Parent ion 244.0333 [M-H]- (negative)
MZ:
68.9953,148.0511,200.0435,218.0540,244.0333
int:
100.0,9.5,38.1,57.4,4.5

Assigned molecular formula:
C9H6F3N3O2
In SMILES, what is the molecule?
c1ncc2nc(C(F)(F)F)n(C)c2c1C(=O)O
Instrument:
Orbitrap ID-X
Which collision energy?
NCE 20
